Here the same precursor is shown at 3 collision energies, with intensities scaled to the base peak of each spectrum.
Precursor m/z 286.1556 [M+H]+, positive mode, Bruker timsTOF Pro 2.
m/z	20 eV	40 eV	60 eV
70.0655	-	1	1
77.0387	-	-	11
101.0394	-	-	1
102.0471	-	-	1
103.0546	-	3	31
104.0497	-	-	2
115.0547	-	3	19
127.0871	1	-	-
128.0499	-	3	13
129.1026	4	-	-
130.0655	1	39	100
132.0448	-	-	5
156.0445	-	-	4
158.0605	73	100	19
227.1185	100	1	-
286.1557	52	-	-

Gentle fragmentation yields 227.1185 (C14H15N2O+) as the main ion, while stronger fragmentation makes 130.0655 (C9H8N+) the main ion.
FRAGMENTS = 227.1185 C14H15N2O+; 158.0605 C10H8NO+; 130.0655 C9H8N+; 128.0499 C9H6N+; 77.0387 C6H5+
FORMULA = C16H19N3O2
SMILES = CNC(=O)C1CCCN1Cc1cc2ccccc2[nH]c1=O
